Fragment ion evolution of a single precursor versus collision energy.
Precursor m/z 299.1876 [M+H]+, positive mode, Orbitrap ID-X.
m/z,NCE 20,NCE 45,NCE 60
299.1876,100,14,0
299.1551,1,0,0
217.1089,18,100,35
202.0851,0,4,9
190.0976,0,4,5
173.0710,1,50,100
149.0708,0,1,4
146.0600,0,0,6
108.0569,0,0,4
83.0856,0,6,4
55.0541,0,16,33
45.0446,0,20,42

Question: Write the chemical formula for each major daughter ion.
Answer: 217.1089 C11H13N4O+, 55.0541 C4H7+
Question: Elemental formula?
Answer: C17H22N4O
Question: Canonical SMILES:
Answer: COc1ccc(Nc2cc(NC3CCCCC3)ncn2)cc1
Question: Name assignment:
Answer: VUT-MK142
